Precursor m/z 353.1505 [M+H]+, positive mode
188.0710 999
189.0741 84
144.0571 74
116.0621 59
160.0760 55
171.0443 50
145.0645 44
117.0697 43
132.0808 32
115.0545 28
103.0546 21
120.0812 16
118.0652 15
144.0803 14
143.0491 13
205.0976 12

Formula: C20H20N2O4
Fragments: 188.0710 C11H10NO2+; 171.0443 C11H7O2+; 160.0760 C10H10NO+; 144.0571 C10H8O+; 116.0621 C9H8+
Groups: carboxylic acid, amide, lactam, benzene ring
Smiles: O=C(NC(C)(C(=O)O)c1ccccc1)c1ccc2c(c1)CCCC(=O)N2
Instrument: Bruker timsTOF Pro 2
Collision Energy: 40 eV
Ccs: 189.6
